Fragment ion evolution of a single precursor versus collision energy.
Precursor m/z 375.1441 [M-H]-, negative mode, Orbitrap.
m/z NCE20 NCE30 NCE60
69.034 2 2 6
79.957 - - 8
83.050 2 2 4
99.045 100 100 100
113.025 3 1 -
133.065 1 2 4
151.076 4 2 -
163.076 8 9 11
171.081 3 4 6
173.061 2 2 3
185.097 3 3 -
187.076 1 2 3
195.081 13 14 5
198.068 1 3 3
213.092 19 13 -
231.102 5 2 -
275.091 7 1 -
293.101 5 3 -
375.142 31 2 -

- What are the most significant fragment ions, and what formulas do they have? 213.092 C14H13O2-, 195.081 C14H11O-, 99.045 C5H7O2-
- Which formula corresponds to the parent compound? C20H24O7
- How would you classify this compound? Lipids and lipid-like molecules > Fatty Acyls > Fatty acid esters
- Molecular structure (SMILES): C=C1C(=O)CC2OC2(C)CC2OC(=O)C(=C)C2C(O)C1OC(=O)C(C)=CC
